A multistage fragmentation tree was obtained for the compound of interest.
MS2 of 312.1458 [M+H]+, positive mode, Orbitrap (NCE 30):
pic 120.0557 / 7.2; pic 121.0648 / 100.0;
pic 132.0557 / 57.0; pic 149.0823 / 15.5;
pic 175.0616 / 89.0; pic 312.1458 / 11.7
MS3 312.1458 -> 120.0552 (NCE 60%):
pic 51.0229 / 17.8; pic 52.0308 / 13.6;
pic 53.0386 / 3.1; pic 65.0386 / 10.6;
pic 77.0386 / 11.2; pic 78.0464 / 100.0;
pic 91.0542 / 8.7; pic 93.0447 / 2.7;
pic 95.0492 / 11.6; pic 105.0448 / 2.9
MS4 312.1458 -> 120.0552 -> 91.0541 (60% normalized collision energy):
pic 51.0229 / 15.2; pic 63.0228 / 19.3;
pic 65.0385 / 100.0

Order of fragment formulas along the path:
C16H18N5O2+ -(C10H12N2O2)-> C6H6N3+
{"formula": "C16H17N5O2", "smiles": "C(=O)(NCc1ccc(OC)cc1)NCc1nnc2ccccn12"}
